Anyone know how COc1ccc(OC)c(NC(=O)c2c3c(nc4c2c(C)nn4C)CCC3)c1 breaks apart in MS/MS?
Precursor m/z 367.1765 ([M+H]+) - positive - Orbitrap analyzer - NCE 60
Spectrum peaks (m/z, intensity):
intense: 186.103,187.110,204.113,214.098,307.155. moderate: 171.079,172.087,202.097,309.135,335.150,337.129. faint: 145.076.
